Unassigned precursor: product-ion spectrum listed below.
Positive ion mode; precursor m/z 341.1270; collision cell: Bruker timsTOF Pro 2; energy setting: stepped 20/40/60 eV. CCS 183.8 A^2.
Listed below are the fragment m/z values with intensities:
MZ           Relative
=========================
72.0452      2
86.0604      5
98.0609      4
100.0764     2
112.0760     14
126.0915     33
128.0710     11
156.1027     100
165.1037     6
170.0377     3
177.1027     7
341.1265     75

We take [M+H]+, so the intact neutral weighs 341.1270 - 1.0073 = 340.1197 Da.
Within 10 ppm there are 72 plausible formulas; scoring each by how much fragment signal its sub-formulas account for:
C16H21ClN2O4 +2.2 ppm, 100%
C14H20N4O4S -2.4 ppm, 100%
C15H21N2O5P +2.7 ppm, 100%
C12H14F2N8O2 -3.1 ppm, 100%
C22H16N2O2 -4.3 ppm, 100%
Explained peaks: C16H21ClN2O4 ties C22H16N2O2. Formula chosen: C16H21ClN2O4 (+2.2 ppm, RDBE 7).
Peak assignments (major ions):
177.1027 C10H13N2O+, loss of C6H9ClO3
156.1027 C8H14NO2+, loss of C8H8ClNO2
128.0710 C6H10NO2+, loss of C10H12ClNO2
126.0915 C7H12NO+, loss of C9H10ClNO3
112.0760 C6H10NO+, loss of C10H12ClNO3
Explained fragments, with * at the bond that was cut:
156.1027 *CN1CCOC2COCCC21
Compound: COc1ccc(NC(=O)CN2CCOC3COCCC32)cc1Cl; Formula: C16H21ClN2O4
Why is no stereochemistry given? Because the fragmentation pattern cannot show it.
